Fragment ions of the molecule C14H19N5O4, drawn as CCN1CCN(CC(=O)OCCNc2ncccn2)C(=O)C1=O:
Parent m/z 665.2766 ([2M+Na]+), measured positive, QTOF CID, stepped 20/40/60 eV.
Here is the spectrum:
strong (>30%): 223.069 [C8H12N2NaO4+] 344.133 [C14H19N5NaO4+]
medium (5-30%): 144.053 [C6H7N3Na+]
weak (<5%): 122.072 [C6H8N3+] 665.277
CCS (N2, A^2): 239.5
